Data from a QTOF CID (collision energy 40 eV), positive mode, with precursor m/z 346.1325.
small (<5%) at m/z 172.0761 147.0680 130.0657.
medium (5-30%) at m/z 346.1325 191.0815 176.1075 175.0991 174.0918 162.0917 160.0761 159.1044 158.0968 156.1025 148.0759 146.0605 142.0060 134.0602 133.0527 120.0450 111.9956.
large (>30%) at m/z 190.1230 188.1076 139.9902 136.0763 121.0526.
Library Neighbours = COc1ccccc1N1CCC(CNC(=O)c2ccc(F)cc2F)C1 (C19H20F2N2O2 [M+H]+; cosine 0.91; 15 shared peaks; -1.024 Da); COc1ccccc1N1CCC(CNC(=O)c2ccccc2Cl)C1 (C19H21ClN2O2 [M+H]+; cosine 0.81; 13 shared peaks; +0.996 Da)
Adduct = [M+H]+
Candidate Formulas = C18H20ClN3O2 (+2.4 ppm), C17H20N3O3P (+2.9 ppm), C8H18ClF2N9O2 (+3.5 ppm), C14H18F3N5S (+5.0 ppm), C13H18ClF2N7 (-8.1 ppm); 65 CHNOPSFCl formulas within 10 ppm
Formula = C18H20ClN3O2
Groups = amide, methoxy, aniline nitrogen, benzene ring, pyridine, pyrrolidine, aryl chloride
Smiles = COc1ccccc1N1CCC(CNC(=O)c2ccncc2Cl)C1
Name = 3-chloro-N-{[1-(2-methoxyphenyl)pyrrolidin-3-yl]methyl}pyridine-4-carboxamide
